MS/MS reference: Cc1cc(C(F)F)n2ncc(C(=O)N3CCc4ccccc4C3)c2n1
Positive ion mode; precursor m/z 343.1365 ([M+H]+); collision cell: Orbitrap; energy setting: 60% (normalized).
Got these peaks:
**S 30-100%** 210.048 [C9H6F2N3O+], 228.058
**M 5-30%** 71.029, 93.008, 98.040, 162.046 [C8H5FN3+], 190.041 [C9H5FN3O+], 200.063
**W 0-5%** 78.034, 155.042, 182.053 [C8H6F2N3+]
